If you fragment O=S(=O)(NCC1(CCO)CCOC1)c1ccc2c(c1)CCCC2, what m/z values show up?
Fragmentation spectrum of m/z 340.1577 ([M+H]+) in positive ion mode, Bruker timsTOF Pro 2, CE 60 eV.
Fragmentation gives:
- big peaks (above 30% of base peak): 91.0545, 116.0625
- mid-size peaks (5-30%): 115.0545, 129.0711, 131.0860
- small peaks (below 5%): 77.0390, 79.0550, 81.0697, 103.0546, 128.0628
Ion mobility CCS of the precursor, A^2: 180.3
